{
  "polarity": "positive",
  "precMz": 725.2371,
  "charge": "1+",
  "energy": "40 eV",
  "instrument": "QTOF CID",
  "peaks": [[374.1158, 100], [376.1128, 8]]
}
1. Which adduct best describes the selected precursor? [2M+Na]+
2. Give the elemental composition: C16H21N3O4S
3. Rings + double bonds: 8
